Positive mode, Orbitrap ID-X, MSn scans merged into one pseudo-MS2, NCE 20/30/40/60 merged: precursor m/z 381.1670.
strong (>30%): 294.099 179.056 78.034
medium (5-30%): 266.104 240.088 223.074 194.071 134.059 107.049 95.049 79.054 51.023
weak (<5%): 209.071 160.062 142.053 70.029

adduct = [M+H]+
candidate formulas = C19H20N6O3 (+0.1 ppm), C17H30FO4PS (+2.8 ppm), C18H33ClO2S2 (-3.5 ppm); 48 CHNOPSFCl formulas within 5 ppm
formula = C19H20N6O3
fragments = 294.099 C15H12N5O2+; 266.104 C14H12N5O+; 160.062 C7H6N5+; 142.053 C9H6N2+; 134.059 C6H6N4+; 78.034 C5H4N+; 70.029 C3H4NO+; 51.023 C4H3+
groups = amide, benzene ring, pyridine, morpholine
smiles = Cc1ccc(NC(=O)c2ccnc3c2nnn3C)cc1C(=O)N1CCOCC1
